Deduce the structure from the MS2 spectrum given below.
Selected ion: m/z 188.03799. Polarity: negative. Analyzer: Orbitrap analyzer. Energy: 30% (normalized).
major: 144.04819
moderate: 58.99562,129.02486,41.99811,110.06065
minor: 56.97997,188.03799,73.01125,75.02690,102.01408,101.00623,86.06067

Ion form [M-H]-; neutral M computed as 188.03799 + 1.0073 = 189.0453.
5 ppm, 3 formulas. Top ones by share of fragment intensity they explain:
C8H4FN5 +1.0 ppm, 0%
C4H9F2NO5 +2.1 ppm, 1%
C7H11NO3S -3.7 ppm, 100%
Evidence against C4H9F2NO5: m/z 58.99562 is matched only by C2H3S- from C7H11NO3S.
Of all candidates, C7H11NO3S explains the product ions best (-3.7 ppm, RDBE 3).
With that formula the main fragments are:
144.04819 C6H10NOS-, loss of carbon dioxide (CO2)
129.02486 C5H7NOS-, loss of C2H3O2
110.06065 C6H8NO-, loss of CH2O2S
73.01125 C3H5S-, loss of C4H5NO3
58.99562 C2H3S-, loss of C5H7NO3
56.97997 C2HS-, loss of C5H9NO3
41.99811 CNO-, loss of C6H10O2S; cyanate
Matched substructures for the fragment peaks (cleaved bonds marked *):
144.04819 *C1CSC(C)(C)C(=O)N1
73.01125 *SC(*)(C)C
Result: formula C7H11NO3S, SMILES CC1(C)SCC(C(=O)O)NC1=O
